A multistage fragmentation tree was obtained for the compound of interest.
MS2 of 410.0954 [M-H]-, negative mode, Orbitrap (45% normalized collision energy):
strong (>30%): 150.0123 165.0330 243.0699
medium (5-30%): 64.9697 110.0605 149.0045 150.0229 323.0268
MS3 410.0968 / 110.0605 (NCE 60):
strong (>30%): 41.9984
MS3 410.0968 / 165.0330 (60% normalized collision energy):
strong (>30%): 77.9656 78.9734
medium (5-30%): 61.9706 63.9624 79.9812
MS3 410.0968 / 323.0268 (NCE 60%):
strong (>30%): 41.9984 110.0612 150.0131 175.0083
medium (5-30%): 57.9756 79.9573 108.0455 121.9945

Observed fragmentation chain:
C16H20N5O4S2-, minus C10H12N4O3S2 gives C6H8NO-
C16H20N5O4S2-, minus C12H11N3OS gives C4H9N2O3S-
C16H20N5O4S2-, minus C4H9NO gives C12H11N4O3S2-
Deduce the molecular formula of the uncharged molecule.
C16H21N5O4S2
Canonical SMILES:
c1ccc2nsnc2c1NC(=O)C1CCN(S(=O)(=O)N2CCOCC2)CC1
What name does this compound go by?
N-(2,1,3-BENZOTHIADIAZOL-4-YL)-1-(MORPHOLINE-4-SULFONYL)PIPERIDINE-4-CARBOXAMIDE
